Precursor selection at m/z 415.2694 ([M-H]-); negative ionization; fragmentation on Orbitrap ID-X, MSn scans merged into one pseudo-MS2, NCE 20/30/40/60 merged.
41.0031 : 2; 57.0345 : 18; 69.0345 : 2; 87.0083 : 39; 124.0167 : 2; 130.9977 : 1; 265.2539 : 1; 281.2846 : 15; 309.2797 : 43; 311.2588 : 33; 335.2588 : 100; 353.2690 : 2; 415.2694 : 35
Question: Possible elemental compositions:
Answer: C23H39ClF2N2 (-0.7 ppm), C22H40O7 (-1.7 ppm), C19H40N6S2 (+2.6 ppm), C26H40O2S (+4.3 ppm), C23H36N4O3 (-5.0 ppm); 22 CHNOPSFCl formulas within 5 ppm
Question: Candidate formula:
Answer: C22H40O7
Question: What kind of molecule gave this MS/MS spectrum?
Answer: Organic acids and derivatives / Carboxylic acids and derivatives
Question: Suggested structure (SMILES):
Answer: CCCCCCCCCCCCCCCCC(C(=O)O)C(O)(CC(=O)O)C(=O)O
Question: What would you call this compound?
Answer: Agaric acid
Question: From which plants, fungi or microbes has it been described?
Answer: Ischnoderma benzoinum
